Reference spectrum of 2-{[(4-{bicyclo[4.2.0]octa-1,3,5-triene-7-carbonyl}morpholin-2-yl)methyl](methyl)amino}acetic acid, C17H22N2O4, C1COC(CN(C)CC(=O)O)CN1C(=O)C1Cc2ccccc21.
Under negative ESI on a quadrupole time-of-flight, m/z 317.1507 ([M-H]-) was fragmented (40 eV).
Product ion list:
| m/z | rel. int. | ion |
|---|---|---|
| 86.0255 | 4 | C3H4NO2- |
| 88.0405 | 20 | C3H6NO2- |
| 103.0556 | 9 | C8H7- |
| 115.0552 | 4 | C9H7- |
| 118.0649 | 2 | C8H8N- |
| 130.0421 | 13 | C9H6O- |
| 131.0506 | 100 | C9H7O- |
| 158.0630 | 5 | C10H8NO- |
| 172.0757 | 3 | C11H10NO- |
| 174.0928 | 3 | C11H12NO- |
| 187.1099 | 56 | C8H15N2O3- |
| 190.0879 | 4 | C11H12NO2- |
